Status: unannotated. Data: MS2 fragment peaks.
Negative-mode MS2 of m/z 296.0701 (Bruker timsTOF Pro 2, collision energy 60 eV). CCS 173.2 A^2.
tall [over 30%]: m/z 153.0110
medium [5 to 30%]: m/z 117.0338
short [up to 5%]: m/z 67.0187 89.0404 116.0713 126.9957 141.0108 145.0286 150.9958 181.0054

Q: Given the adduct [M-H]-, what is the neutral mass? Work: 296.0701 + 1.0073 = 297.0774 Da.
Accurate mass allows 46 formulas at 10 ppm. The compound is C14H16ClNO4 (+2.0 ppm, 7 rings plus double bonds).
Fragment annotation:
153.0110 C8H6ClO-, loss of C6H9NO3
150.9958 C8H4ClO-, loss of C6H11NO3
145.0286 C9H5O2-, loss of C5H10ClNO2
141.0108 C7H6ClO-, loss of C7H9NO3
126.9957 C6H4ClO-, loss of C8H11NO3
117.0338 C8H5O-, loss of C6H10ClNO3
116.0713 C5H10NO2-, loss of C9H5ClO2
Bond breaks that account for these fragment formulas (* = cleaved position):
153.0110 *C1Cc2cc(Cl)ccc2O1
150.9958 *C1Cc2cc(Cl)ccc2O1
145.0286 *C(=O)C1Cc2cc(*)ccc2O1
141.0108 *Cc1cc(Cl)ccc1O*
On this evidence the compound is (2S)-2-[(5-chloro-2,3-dihydro-1-benzofuran-2-yl)formamido]-3-methylbutanoic acid (C14H16ClNO4), SMILES CC(C)C(NC(=O)C1Cc2cc(Cl)ccc2O1)C(=O)O.
